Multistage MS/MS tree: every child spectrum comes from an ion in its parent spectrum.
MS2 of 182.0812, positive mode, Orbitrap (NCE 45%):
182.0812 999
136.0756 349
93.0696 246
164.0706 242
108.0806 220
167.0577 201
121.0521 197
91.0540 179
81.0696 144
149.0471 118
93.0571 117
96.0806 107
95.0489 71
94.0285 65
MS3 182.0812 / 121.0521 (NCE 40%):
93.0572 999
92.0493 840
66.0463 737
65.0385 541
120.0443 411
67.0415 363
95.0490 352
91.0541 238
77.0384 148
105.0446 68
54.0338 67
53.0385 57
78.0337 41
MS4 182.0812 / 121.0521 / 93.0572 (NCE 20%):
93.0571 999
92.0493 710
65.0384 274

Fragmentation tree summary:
C9H12NO3+, minus C2H5O2 gives C7H7NO+, minus CO gives C6H7N+
1. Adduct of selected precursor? [M+H]+
2. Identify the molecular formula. C9H11NO3
3. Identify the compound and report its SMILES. CC(C)c1ccc(C(=O)O)c(=O)[nH]1
